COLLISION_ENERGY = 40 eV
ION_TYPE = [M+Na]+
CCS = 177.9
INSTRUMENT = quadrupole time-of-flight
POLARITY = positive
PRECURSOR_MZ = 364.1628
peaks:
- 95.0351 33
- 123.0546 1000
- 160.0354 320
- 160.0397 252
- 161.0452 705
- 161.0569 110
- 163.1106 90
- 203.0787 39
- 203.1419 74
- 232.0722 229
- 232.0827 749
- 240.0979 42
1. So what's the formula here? C19H23N3O3
2. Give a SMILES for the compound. CC1Cc2ccccc2N1Cc1occc1C(=O)NCC(=O)N(C)C
